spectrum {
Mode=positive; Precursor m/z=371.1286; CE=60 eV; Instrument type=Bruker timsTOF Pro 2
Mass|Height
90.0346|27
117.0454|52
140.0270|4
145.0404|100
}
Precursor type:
[M+H]+
exact_mass_neutral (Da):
370.1197
Candidate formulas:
C13H20F6O5 (-0.5 ppm), C19H19ClN4O2 (+4.5 ppm), C9H17ClF2N10O2 (+5.6 ppm), C16H25ClF2O3S (+8.7 ppm); 120 CHNOPSFCl formulas within 10 ppm
What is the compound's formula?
C19H19ClN4O2
Key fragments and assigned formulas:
145.0404 C8H5N2O+, 140.0270 C7H7ClN+, 117.0454 C7H5N2+, 90.0346 C6H4N+
Sum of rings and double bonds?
12
Functional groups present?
amide, tertiary amine, benzene ring, morpholine, pyrazole, aryl chloride
2D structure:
O=C(Nc1ccc(CN2CCOCC2)c(Cl)c1)c1cccc2cn[nH]c12
Name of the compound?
N-{3-chloro-4-[(morpholin-4-yl)methyl]phenyl}-1H-indazole-7-carboxamide
